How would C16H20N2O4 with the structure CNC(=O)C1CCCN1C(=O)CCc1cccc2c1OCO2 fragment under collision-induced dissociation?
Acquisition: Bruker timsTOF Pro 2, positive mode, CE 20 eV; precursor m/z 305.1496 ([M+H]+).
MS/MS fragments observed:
m/z:
246.113, 274.108, 70.066, 129.103, 305.151, 135.044, 177.055, 149.060
abundance:
100, 33, 24, 12, 4, 3, 3, 2
CCS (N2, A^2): 164.4
